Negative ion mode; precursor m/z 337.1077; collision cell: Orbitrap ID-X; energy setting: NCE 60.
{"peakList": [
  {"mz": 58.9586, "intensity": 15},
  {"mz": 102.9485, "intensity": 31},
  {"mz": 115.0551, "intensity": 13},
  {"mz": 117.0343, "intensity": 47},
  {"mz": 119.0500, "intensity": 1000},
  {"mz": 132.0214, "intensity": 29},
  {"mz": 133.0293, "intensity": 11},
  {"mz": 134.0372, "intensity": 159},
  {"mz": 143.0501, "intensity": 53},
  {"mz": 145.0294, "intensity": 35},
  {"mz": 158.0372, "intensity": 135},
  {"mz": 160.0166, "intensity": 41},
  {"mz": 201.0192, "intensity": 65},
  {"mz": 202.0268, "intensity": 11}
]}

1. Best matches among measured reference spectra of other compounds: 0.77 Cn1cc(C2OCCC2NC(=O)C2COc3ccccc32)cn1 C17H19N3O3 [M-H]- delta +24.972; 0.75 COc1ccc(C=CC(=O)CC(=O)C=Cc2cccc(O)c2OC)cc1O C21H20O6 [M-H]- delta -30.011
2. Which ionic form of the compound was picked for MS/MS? [M-H]-
3. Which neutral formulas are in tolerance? C20H18O5 (-1.3 ppm), C11H20F2N6S2 (-2.7 ppm), C12H23Cl2F3N2O (+3.0 ppm), C13H23F5S2 (-3.4 ppm); 39 CHNOPSFCl formulas within 5 ppm
4. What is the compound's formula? C20H18O5
5. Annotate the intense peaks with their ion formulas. 201.0192 C11H5O4-, 160.0166 C9H4O3-, 158.0372 C10H6O2-, 145.0294 C9H5O2-, 143.0501 C10H7O-, 134.0372 C8H6O2-, 119.0500 C8H7O-, 117.0343 C8H5O-
6. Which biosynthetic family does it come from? Shikimates and Phenylpropanoids / Diarylheptanoids / Linear diarylheptanoids
7. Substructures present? ketone; phenol; methoxy; benzene ring
8. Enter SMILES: COc1cc(C=CC(=O)CC(=O)C=Cc2ccc(O)cc2)ccc1O
9. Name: Demethoxycurcumin
